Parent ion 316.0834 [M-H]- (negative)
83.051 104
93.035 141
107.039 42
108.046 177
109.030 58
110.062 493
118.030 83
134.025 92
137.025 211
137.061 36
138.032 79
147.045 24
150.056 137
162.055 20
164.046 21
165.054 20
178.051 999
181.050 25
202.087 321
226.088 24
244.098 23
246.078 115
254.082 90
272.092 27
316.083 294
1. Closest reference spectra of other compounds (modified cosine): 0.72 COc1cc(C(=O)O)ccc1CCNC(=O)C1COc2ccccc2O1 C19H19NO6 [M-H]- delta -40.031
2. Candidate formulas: C9H15N7O4S (+0.2 ppm), C16H15NO6 (+2.3 ppm), C12H17ClFN5S (+9.3 ppm); 53 CHNOPSFCl formulas within 10 ppm
3. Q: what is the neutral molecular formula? C16H15NO6
4. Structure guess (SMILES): Cc1oc(CNC(=O)C2COc3ccccc3O2)cc1C(=O)O
5. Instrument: Bruker timsTOF Pro 2
6. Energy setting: 20 eV
7. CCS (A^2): 167.6
